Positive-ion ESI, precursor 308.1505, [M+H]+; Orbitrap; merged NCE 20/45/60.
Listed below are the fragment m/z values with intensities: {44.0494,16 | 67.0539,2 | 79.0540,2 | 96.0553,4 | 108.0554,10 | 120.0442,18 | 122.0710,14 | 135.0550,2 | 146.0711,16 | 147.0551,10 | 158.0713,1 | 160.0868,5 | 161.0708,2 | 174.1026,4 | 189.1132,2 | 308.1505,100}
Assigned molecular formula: C17H17N5O. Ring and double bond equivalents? 12. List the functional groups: aniline nitrogen; benzene ring; pyrrolidine; pyrimidine. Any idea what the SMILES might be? c1cnc(N2CC3CN(c4nc5ccccc5o4)CC3C2)nc1.
